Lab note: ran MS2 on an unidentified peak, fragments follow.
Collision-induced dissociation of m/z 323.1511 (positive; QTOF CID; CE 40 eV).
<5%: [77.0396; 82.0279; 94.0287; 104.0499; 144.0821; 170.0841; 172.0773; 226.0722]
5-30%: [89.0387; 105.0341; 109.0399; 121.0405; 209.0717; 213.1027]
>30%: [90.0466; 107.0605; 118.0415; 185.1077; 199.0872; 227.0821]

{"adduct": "[M+H]+", "neutral_mass": "322.1430", "fragments": "227.0821 C13H11N2O2+, 199.0872 C12H11N2O+, 185.1077 C12H13N2+, 107.0605 C6H7N2+, 90.0466 C7H6+", "formula": "C18H18N4O2", "rdbe": "12", "smiles": "Cc1cc(C)n(Cc2ccc(C(=O)Nc3ncccc3O)cc2)n1"}
